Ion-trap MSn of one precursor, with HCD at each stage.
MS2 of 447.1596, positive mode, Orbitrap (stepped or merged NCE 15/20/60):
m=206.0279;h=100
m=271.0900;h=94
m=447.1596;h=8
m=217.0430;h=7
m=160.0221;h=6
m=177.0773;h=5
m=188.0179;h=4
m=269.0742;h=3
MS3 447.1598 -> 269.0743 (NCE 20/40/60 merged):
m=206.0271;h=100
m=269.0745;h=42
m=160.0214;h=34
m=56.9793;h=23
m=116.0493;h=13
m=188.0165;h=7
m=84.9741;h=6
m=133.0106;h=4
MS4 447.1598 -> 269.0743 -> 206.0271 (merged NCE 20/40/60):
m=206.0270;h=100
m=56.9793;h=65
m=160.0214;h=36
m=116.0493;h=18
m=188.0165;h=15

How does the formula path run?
C23H23N6O2S+ -(C8H10N4O)-> C15H13N2OS+
ADDUCT	[M+H]+
FORMULA	C23H22N6O2S
NAME	5-(1-methyl-1H-pyrazol-4-yl)-2-{[1-(4-phenyl-1,3-thiazole-2-carbonyl)piperidin-4-yl]oxy}pyrimidine
SMILES	Cn1cc(-c2cnc(OC3CCN(C(=O)c4nc(-c5ccccc5)cs4)CC3)nc2)cn1
